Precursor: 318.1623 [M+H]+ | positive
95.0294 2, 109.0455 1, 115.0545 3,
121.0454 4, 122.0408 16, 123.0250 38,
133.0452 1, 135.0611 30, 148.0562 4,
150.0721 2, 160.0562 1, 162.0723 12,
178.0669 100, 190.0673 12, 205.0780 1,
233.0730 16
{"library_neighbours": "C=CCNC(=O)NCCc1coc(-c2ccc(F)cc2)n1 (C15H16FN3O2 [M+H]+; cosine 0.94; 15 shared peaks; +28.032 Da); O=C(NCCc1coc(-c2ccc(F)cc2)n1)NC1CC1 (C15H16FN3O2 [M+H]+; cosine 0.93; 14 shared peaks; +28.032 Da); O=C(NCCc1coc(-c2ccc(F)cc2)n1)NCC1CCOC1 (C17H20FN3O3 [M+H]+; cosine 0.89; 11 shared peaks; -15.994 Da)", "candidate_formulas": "C16H25ClFNO2 (-2.4 ppm), C8H22F2N7O2P (+3.0 ppm), C17H20FN3O2 (+3.4 ppm), C9H24FN5O4S (+5.4 ppm), C8H24ClN7O4 (-8.8 ppm); 31 CHNOPSFCl formulas within 10 ppm", "formula": "C17H20FN3O2", "fragments": "233.0730 C12H10FN2O2+, 190.0673 C11H9FNO+, 178.0669 C10H9FNO+, 162.0723 C10H9FN+, 148.0562 C9H7FN+", "smiles": "O=C(NCCc1coc(-c2ccc(F)cc2)n1)NC1CCCC1", "name": "1-cyclopentyl-3-{2-[2-(4-fluorophenyl)-1,3-oxazol-4-yl]ethyl}urea", "instrument": "Bruker timsTOF Pro 2", "collision_energy": "40 eV", "ccs": "176.7"}
